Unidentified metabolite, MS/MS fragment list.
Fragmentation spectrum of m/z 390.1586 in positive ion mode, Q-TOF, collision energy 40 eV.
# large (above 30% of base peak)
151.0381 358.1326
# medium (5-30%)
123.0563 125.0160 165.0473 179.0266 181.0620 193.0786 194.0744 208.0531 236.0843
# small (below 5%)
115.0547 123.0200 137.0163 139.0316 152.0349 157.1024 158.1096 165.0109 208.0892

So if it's [M+H]+, the molecule itself is 390.1586 - 1.0073 = 389.1513 Da.
Mass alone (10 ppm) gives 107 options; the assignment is C20H24ClN3O3, error +1.8 ppm, RDBE 10.
MS2 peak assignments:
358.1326 C19H21ClN3O2+, loss of methanol (CH4O)
236.0843 C13H15ClNO+, loss of C7H10N2O2
208.0531 C11H11ClNO+, loss of C9H14N2O2
194.0744 C11H13ClN+, loss of C9H12N2O3
193.0786 C12H14Cl+, loss of C8H11N3O3
165.0473 C10H10Cl+, loss of C10H15N3O3
158.1096 C12H14+, loss of C8H11ClN3O3
157.1024 C12H13+, loss of C8H12ClN3O3
125.0160 C7H6Cl+, loss of C13H19N3O3; chlorobenzyl
Substructures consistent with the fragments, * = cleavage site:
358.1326 *CCn1nc(C(=O)N2CCC(C)(c3ccc(Cl)cc3)CC2)ccc1=O
236.0843 *C(=O)N1CCC(C)(c2ccc(Cl)cc2)CC1
194.0744 *N1CCC(*)(c2ccc(Cl)cc2)CC1
193.0786 *CCC(C)(CC*)c1ccc(Cl)cc1
Verdict: COCCn1nc(C(=O)N2CCC(C)(c3ccc(Cl)cc3)CC2)ccc1=O (formula C20H24ClN3O3).
